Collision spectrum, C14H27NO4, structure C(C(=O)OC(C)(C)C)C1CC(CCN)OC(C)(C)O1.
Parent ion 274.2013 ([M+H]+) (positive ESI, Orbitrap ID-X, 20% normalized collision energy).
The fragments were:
over 30% at m/z 218.1389 [C10H20NO4+].
5 to 30% at m/z 72.0807 [C4H10N+], 160.0969 [C7H14NO3+], 200.1283 [C10H18NO3+], 274.2017 [C14H28NO4+].
up to 5% at m/z 74.0600 [C3H8NO+], 100.0757 [C5H10NO+], 142.0863 [C7H12NO2+].
